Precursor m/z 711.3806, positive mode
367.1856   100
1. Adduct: [2M+Na]+
2. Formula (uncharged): C17H24N6O2
3. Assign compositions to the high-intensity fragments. 367.1856 C17H24N6NaO2+
4. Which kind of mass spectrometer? Bruker timsTOF Pro 2
5. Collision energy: 20/40/60 eV combined
6. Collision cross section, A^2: 278.2
